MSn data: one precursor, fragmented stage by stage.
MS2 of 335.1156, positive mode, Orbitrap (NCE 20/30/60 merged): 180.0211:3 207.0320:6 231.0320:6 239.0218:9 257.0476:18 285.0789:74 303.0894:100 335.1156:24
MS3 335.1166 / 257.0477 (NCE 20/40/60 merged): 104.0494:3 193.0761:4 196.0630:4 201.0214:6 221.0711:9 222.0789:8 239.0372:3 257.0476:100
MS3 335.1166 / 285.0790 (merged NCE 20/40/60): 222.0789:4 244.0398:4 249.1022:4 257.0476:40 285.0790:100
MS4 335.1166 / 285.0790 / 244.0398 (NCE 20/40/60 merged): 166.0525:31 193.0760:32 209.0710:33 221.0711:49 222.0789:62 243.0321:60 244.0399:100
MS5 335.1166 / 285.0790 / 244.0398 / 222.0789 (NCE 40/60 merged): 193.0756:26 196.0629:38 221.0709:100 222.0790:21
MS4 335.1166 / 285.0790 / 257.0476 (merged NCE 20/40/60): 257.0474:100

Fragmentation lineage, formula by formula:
C17H20ClN2O3+, minus C3H10O2 gives C14H10ClN2O+
C17H20ClN2O3+, minus CH6O2 gives C16H14ClN2O+, minus C3H5 gives C13H9ClN2O+
C17H20ClN2O3+, minus CH6O2 gives C16H14ClN2O+, minus C2H4 gives C14H10ClN2O+
How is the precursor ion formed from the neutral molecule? [M+H]+. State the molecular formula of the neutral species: C17H19ClN2O3. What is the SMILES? COC(=O)c1c(NC2CCCCC2)c2cccc(Cl)c2[nH]c1=O. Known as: METHYL 8-CHLORO-4-(CYCLOHEXYLAMINO)-2-OXO-1,2-DIHYDROQUINOLINE-3-CARBOXYLATE.
